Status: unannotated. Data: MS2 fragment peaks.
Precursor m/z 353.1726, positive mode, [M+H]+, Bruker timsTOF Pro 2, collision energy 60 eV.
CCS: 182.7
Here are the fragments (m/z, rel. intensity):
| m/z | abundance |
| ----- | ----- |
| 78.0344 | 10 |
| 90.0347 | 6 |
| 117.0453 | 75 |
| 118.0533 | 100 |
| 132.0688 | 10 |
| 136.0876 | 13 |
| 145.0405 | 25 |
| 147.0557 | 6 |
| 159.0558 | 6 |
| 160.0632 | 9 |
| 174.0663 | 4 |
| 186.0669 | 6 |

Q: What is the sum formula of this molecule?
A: C18H20N6O2
Q: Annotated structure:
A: C1C(OC)CN(C(=O)c2cccc3nccn23)C1c1nc(C2CC2)n[nH]1
